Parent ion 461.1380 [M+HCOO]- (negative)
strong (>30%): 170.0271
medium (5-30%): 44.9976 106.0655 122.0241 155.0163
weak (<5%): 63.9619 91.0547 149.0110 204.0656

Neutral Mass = 416.1406
Formula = C21H24N2O5S
Precursor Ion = C22H25N2O7S-
Fragments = 170.0271 C7H8NO2S-; 155.0163 C7H7O2S-; 122.0241 C6H4NO2-; 106.0655 C7H8N-
Groups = amide; sulfonamide; benzene ring; piperidine
Smiles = Cc1ccc(S(=O)(=O)N2CCC(C(=O)Nc3ccc4c(c3)OCCO4)CC2)cc1
Instrument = Orbitrap ID-X
Collision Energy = 60% (normalized)
